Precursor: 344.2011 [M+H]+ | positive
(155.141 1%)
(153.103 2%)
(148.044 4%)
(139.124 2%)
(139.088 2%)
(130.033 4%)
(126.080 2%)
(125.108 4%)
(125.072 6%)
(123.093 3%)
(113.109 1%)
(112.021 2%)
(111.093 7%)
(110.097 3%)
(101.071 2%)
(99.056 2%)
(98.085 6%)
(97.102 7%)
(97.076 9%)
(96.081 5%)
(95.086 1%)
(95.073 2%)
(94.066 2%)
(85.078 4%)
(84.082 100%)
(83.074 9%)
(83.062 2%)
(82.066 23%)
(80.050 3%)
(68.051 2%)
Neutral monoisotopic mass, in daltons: 343.1930. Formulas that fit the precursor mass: C16H27ClFN5 (-0.2 ppm), C16H29N3O3S (+2.5 ppm), C12H28F2N5O2P (-3.0 ppm), C16H29F4NS (-5.4 ppm); 35 CHNOPSFCl formulas within 10 ppm. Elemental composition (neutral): C16H29N3O3S. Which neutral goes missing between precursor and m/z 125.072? C10H21NO2S. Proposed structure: O=C1CNCCN1C1CCCN(S(=O)(=O)CC2CCCCC2)C1. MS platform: Bruker timsTOF Pro 2. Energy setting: 60 eV. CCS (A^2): 182.5.
